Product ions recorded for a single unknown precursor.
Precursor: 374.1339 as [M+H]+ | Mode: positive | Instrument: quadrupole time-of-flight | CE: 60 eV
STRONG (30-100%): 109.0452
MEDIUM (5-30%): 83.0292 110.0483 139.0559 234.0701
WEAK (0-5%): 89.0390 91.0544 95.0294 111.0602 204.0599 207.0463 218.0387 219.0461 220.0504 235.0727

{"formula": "C19H20FN3O2S", "smiles": "CCn1c(SCc2cc(F)ccc2OC)nnc1-c1ccccc1OC", "name": "4-ethyl-3-{[(5-fluoro-2-methoxyphenyl)methyl]sulfanyl}-5-(2-methoxyphenyl)-4H-1,2,4-triazole"}
